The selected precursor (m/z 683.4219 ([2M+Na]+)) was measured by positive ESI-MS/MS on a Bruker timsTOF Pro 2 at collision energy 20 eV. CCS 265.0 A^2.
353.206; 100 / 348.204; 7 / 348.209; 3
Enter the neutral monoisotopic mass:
330.2168
Assigned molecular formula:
C17H26N6O
